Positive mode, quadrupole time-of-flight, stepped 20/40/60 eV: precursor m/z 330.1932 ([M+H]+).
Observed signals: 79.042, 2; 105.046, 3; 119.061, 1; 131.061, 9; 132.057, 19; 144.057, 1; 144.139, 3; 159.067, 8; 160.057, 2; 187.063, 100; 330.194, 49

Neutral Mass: 329.1852
Fragments: 187.063 C9H7N4O+, 159.067 C8H7N4+, 131.061 C8H7N2+, 105.046 C6H5N2+
Formula: C17H23N5O2
Rdbe: 9
Groups: methoxy, urea, pyridine, piperidine, pyrazole
Smiles: C1(OC)CCN(C(=O)Nc2cnn(-c3ccncc3)c2)CC1(C)C
